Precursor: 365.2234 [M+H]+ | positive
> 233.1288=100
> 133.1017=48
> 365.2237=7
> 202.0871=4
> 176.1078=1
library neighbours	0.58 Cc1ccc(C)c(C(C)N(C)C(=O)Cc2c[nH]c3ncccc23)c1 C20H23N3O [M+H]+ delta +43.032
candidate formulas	C20H29FN2O3 (-0.3 ppm), C23H28N2O2 (+2.9 ppm), C20H32ClF3 (+4.6 ppm); 33 CHNOPSFCl formulas within 10 ppm
formula	C23H28N2O2
precursor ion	C23H29N2O2+
smiles	Cc1ccc(C)c(C(C)N(C)C(=O)c2ccc3c(c2)C(C)(C)C(=O)N3C)c1
name	N-[1-(2,5-dimethylphenyl)ethyl]-N,1,3,3-tetramethyl-2-oxo-2,3-dihydro-1H-indole-5-carboxamide
instrument	Bruker timsTOF Pro 2
collision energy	20 eV
ccs	195.8
